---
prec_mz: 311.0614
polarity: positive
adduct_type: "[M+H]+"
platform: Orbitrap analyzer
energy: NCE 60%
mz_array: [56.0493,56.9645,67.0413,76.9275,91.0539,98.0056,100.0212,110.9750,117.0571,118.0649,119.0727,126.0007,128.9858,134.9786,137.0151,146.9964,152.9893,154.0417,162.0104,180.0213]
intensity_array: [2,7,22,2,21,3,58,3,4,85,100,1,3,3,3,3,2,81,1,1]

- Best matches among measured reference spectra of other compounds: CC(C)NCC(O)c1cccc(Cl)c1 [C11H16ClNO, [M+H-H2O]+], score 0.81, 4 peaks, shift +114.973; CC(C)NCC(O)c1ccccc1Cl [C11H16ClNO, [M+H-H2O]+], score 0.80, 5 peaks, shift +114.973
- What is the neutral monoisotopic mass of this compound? 310.0543
- What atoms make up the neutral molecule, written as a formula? C14H15ClN2O2S
- Structural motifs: methoxy, urea, benzene ring, thiophene, aryl chloride
- Tentative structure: COC(CNC(=O)Nc1cccs1)c1ccccc1Cl
